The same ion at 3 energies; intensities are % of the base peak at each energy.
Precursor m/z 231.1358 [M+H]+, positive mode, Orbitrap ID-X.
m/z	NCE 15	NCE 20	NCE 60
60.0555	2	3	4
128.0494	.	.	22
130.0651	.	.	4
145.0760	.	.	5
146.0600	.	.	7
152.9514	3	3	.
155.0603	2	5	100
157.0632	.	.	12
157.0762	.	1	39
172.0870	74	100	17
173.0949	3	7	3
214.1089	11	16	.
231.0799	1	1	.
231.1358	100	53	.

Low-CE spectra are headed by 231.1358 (C11H15N6+); high-CE spectra are headed by 155.0603 (C10H7N2+).
Can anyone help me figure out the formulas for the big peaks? 214.1089 C11H12N5+, 172.0870 C10H10N3+, 157.0762 C10H9N2+, 157.0632 C9H7N3+, 155.0603 C10H7N2+, 128.0494 C9H6N+
MolecularFormula: C11H14N6
What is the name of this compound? Sardomozide
Report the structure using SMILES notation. N=C(N)c1cccc2c1CCC2=NN=C(N)N
